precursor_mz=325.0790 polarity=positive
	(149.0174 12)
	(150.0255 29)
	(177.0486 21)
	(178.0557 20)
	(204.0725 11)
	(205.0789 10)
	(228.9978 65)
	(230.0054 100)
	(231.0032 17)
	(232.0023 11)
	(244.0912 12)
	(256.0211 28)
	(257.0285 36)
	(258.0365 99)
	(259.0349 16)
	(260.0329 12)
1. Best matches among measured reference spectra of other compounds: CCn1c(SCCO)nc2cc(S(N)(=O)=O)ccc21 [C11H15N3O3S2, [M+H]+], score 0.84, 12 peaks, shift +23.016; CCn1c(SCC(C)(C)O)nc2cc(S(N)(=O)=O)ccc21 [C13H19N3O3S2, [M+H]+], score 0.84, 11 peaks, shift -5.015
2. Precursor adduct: [M+H]+
3. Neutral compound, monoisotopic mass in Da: 324.0715
4. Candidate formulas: C13H16N4O2S2 (+0.8 ppm), C12H12N4O7 (+3.5 ppm), C7H12F4N4O6 (+7.5 ppm); 90 CHNOPSFCl formulas within 10 ppm
5. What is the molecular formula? C13H16N4O2S2
6. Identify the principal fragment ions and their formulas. 258.0365 C9H12N3O2S2+, 257.0285 C9H11N3O2S2+, 256.0211 C9H10N3O2S2+, 230.0054 C7H8N3O2S2+, 228.9978 C7H7N3O2S2+
7. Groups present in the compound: nitrile, sulfonamide, thioether, benzene ring, imidazole
8. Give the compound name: 2-[(3-cyanopropyl)sulfanyl]-1-ethyl-1H-1,3-benzodiazole-5-sulfonamide
9. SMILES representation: N#CCCCSc1nc2cc(S(N)(=O)=O)ccc2n1CC
10. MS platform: Bruker timsTOF Pro 2
11. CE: 40 eV
12. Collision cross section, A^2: 175.7
